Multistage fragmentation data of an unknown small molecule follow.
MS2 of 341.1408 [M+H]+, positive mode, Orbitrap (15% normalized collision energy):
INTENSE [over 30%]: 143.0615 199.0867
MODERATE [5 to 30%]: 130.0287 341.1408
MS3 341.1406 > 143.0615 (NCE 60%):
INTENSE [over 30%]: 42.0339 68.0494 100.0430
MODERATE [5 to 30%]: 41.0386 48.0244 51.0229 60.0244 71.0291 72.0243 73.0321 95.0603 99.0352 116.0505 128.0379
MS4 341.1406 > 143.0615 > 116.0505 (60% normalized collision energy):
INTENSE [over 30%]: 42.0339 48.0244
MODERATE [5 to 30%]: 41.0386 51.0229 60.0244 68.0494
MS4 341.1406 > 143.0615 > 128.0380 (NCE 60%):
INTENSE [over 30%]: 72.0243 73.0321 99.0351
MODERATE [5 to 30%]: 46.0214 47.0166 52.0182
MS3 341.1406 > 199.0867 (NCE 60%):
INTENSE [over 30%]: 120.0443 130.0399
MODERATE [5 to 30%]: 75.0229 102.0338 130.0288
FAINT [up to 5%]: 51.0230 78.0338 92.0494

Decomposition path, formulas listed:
C18H18FN4O2+ -(C12H10N2O)-> C6H8FN2O+ -(CHN)-> C5H7FNO+
C18H18FN4O2+ -(C12H10N2O)-> C6H8FN2O+ -(CH3)-> C5H5FN2O+
C18H18FN4O2+ -(C6H7FN2O)-> C12H11N2O+
1. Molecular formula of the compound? C18H17FN4O2
2. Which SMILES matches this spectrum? CCc1ncnc(OC2CCN(C(=O)c3cccc(C#N)c3)C2)c1F
